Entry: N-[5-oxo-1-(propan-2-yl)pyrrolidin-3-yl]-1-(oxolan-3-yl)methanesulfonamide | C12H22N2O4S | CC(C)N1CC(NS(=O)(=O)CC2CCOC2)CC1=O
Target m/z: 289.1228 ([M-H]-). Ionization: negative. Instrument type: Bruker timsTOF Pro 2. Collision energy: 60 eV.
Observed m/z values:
strong (>30%): 63.963 [O2S-] 78.973 [HNO2S-] 79.981 [H2NO2S-] 95.025 [C4H3N2O-] 142.992 [C4H3N2O2S-]
medium (5-30%): 139.087 [C7H11N2O-] 186.048 [C7H10N2O2S-]
weak (<5%): 61.970 [NOS-] 77.963 99.056 [C4H7N2O-] 126.998 [C4H3N2OS-] 164.039 [C5H10NO3S-]
